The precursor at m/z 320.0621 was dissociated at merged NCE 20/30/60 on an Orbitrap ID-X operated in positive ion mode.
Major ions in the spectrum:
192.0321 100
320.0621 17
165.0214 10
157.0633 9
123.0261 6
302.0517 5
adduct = [M+H]+
neutral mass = 319.0546
precursor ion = C15H15ClN3OS+
fragments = 302.0517 C15H13ClN3S+, 192.0321 C9H7ClN3+, 165.0214 C8H6ClN2+, 157.0633 C9H7N3+, 123.0261 C7H7S+
formula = C15H14ClN3OS
rdbe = 10
smiles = OC(CCNc1ncnc2ccc(Cl)cc12)c1ccsc1
